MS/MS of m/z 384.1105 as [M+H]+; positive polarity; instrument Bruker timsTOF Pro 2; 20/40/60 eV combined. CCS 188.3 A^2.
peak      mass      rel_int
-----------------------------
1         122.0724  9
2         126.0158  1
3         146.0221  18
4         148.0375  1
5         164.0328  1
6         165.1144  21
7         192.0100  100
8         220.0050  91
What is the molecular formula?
C16H16F3N5OS
Write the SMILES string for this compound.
c1(C(F)(F)F)ccc(SCC(=O)N2CCN(c3ncccn3)CC2)nc1
